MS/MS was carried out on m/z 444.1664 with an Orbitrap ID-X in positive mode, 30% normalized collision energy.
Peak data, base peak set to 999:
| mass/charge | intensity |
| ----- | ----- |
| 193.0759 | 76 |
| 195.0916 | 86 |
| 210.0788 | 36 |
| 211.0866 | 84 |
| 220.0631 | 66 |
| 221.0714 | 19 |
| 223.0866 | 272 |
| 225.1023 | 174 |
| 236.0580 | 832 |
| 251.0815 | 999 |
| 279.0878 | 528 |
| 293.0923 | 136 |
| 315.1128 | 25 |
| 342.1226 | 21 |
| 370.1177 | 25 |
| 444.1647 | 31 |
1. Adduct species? [M+H]+
2. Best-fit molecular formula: C24H21N5O4
3. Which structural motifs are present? ester, amide, methoxy, benzene ring, pyridine
4. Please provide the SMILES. CCOC(=O)c1cccc(NC(=O)c2nnn(-c3ccccc3OC)c2-c2ccccn2)c1
